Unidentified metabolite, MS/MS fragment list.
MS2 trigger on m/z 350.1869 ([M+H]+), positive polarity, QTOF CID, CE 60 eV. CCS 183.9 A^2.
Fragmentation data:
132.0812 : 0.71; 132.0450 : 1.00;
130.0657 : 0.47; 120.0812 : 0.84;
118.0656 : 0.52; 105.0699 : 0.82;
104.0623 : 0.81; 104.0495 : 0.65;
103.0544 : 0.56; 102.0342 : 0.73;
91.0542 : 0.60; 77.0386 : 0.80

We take [M+H]+, so the intact neutral weighs 350.1869 - 1.0073 = 349.1796 Da.
41 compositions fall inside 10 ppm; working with C21H23N3O2 (+1.7 ppm; RDBE 12).
Assigned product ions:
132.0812 C9H10N+, loss of C12H14N2O2
132.0450 C8H6NO+, loss of C13H18N2O
120.0812 C8H10N+, loss of C13H14N2O2
105.0699 C8H9+, loss of C13H15N3O2
104.0623 C8H8+, loss of C13H16N3O2
104.0495 C7H6N+, loss of C14H18N2O2
102.0342 C7H4N+, loss of C14H20N2O2
91.0542 C7H7+, loss of C14H17N3O2; benzyl/tropylium
77.0386 C6H5+, loss of C15H19N3O2; phenyl
Solution: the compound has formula C21H23N3O2 and SMILES C(NC(=O)COc1ccccc1C#N)c1cccc(CN2CCCC2)c1.
